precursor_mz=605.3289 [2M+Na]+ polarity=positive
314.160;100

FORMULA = C14H21N5O2
INSTRUMENT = Bruker timsTOF Pro 2
COLLISION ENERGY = 60 eV
CCS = 231.7
